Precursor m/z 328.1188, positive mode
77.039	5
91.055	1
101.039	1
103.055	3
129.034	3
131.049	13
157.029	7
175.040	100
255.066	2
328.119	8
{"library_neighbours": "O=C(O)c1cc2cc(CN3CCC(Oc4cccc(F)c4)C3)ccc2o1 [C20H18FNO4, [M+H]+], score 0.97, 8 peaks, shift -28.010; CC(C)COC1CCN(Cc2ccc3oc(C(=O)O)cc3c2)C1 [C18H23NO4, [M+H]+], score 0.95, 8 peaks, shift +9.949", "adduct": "[M+H]+", "candidate_formulas": "C18H17NO5 (+2.6 ppm), C11H20ClF2N5S (+5.9 ppm), C11H17F4N5S (-7.8 ppm), C13H15F2N5O3 (-8.5 ppm); 49 CHNOPSFCl formulas within 10 ppm", "formula": "C18H17NO5", "fragments": "175.040 C10H7O3+; 157.029 C10H5O2+; 131.049 C9H7O+; 77.039 C6H5+", "diagnostic_ions": "77.039 = phenyl", "smiles": "O=C(O)c1cc2cc(CN3CCOC(c4ccco4)C3)ccc2o1", "instrument": "Bruker timsTOF Pro 2", "collision_energy": "stepped 20/40/60 eV", "ccs": "184.0"}
